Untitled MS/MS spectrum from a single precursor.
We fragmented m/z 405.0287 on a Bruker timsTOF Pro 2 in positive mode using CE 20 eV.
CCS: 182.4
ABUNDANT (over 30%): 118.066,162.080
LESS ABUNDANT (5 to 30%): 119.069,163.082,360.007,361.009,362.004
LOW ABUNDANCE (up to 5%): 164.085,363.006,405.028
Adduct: [M+H]+
Precursor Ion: C16H13ClF3N2O3S+
Neutral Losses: CH3NO (formamide (or NH3 + CO)) to 360.007
Formula: C16H12ClF3N2O3S
Rdbe: 10
Smiles: NC(=O)C1Cc2ccccc2N1S(=O)(=O)c1ccc(Cl)c(C(F)(F)F)c1
